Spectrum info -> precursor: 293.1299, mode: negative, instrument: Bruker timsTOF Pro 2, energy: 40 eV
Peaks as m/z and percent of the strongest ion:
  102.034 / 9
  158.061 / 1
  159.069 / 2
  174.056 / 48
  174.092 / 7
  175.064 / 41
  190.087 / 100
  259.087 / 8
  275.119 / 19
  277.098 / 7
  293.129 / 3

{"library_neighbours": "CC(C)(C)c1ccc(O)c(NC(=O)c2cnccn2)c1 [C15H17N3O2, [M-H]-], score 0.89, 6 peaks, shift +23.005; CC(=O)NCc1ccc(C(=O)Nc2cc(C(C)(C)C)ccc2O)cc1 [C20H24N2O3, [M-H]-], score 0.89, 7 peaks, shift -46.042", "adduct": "[M-H]-", "formula": "C18H18N2O2", "neutral_losses": "H2O (water) to 275.119", "smiles": "CC(C)(C)c1ccc(O)c(NC(=O)c2ccc(C#N)cc2)c1"}
